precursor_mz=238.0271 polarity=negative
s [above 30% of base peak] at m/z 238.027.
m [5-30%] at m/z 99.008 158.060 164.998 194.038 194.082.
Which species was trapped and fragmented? [M-H]-. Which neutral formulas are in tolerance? C9H6FN3O4 (+0.6 ppm), C6H11Cl2N5O (+1.3 ppm), C5H11ClN5O2P (+2.0 ppm), C11H10ClNO3 (-2.3 ppm); 10 CHNOPSFCl formulas within 5 ppm. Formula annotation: C11H10ClNO3. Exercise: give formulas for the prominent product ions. 194.038 C10H9ClNO-, 164.998 C8H4ClNO-, 158.060 C10H8NO-, 99.008 C4H3O3-. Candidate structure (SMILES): O=C(NC1(C(=O)O)CC1)c1ccccc1Cl. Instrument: Orbitrap ID-X. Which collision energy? 20% (normalized).
